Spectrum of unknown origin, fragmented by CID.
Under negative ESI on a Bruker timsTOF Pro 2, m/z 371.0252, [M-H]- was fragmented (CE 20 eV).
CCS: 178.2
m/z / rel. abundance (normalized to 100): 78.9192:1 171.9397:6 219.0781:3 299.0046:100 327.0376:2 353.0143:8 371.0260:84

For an [M-H]- ion, the uncharged species has mass 371.0252 + 1.0073 = 372.0325 Da.
Allowing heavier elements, C14H17BrN2O5 fits at +1.1 ppm (RDBE 7).
Fragment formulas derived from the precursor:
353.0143 C14H14BrN2O4-, loss of water (H2O)
299.0046 C11H12BrN2O3-, loss of C3H4O2
171.9397 C5H3BrNO-, loss of C9H13NO4
Final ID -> O=C(O)CCN(CC1CCCO1)C(=O)c1c[nH]c(=O)c(Br)c1 | C14H17BrN2O5
